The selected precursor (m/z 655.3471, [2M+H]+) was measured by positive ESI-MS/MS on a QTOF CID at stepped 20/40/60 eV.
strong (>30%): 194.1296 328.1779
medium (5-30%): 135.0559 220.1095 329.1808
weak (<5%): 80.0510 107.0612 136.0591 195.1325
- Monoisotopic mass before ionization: 327.1695
- Determine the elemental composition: C17H21N5O2
- Which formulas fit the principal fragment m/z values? 328.1779 C17H22N5O2+, 194.1296 C10H16N3O+, 135.0559 C7H7N2O+
- Ring/double-bond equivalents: 10
- Structural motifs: amide; pyrrolidine; pyrazole
- Write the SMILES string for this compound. Cc1nnc(C23CCCC2CN(C(=O)c2c[nH]nc2C2CC2)C3)o1
